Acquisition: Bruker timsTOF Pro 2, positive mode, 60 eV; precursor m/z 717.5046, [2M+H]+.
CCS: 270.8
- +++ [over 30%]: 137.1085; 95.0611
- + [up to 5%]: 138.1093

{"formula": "C19H30N6O", "smiles": "Cc1nn(C(C)C)cc1CNCC1CCC(=O)N(C)C1c1cnn(C)c1"}
